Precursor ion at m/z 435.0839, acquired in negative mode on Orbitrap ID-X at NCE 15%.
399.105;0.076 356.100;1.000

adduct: [M+Cl]-
candidate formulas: C20H15F3N4O2 (-0.5 ppm), C18H20N6OS2 (+1.2 ppm), C17H24F4O2S2 (-2.2 ppm), C23H17FN4S (-3.2 ppm), C12H22FN4O8P (-3.6 ppm); 91 CHNOPSFCl formulas within 5 ppm
formula: C20H15F3N4O2
smiles: O=C1NC(c2ccc(C#N)nc2)C(C(C)=O)=C(C)N1c1cccc(C(F)(F)F)c1
